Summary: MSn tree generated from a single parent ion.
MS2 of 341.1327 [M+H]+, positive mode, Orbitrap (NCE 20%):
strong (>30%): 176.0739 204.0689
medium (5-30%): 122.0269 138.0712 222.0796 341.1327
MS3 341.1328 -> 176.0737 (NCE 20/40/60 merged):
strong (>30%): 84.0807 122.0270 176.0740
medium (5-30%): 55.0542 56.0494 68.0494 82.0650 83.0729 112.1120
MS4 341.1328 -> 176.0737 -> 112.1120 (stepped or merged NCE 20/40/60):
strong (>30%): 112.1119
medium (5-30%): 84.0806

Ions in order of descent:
C16H22FN2O3S+ -(C9H8FNO)-> C7H14NO2S+ -(O2S)-> C7H14N+
{"formula": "C16H21FN2O3S", "smiles": "CCS(=O)(=O)N1CCC(C(=O)N2CCc3cc(F)ccc32)CC1"}
